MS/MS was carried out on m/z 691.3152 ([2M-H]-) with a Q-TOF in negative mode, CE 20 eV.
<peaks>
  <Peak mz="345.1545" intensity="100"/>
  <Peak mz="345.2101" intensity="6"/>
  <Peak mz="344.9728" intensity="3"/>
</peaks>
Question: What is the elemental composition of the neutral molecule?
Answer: C15H21F3N4O2
Question: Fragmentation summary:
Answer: 345.1545 C15H20F3N4O2-
Question: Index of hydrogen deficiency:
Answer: 6
